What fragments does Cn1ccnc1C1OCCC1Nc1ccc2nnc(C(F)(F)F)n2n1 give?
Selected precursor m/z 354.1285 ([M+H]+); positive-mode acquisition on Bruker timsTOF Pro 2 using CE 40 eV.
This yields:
336.119 (100, C14H13F3N7+), 151.087 (91, C8H11N2O+), 123.092 (87, C7H11N2+), 123.056 (37, C6H7N2O+), 324.119 (29, C13H13F3N7+), 109.077 (20, C6H9N2+), 121.077 (20), 304.113 (19), 226.109 (19), 316.113 (17), 224.084 (16), 133.077 (16), 95.060 (12, C5H7N2+), 122.083 (12), 238.110 (12)
